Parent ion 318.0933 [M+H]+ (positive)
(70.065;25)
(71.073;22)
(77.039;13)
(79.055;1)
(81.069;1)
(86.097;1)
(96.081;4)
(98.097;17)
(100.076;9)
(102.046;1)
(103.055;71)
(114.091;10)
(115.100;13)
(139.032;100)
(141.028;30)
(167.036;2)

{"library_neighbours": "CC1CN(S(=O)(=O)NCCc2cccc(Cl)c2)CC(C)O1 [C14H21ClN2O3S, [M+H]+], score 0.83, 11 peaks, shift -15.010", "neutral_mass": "317.0852", "formula": "C14H20ClNO3S", "precursor_ion": "C14H21ClNO3S+", "smiles": "Cc1cc(S(=O)(=O)N2CC(C)OC(C)C2)c(C)cc1Cl", "instrument": "Bruker timsTOF Pro 2", "collision_energy": "40 eV", "ccs": "168.0"}
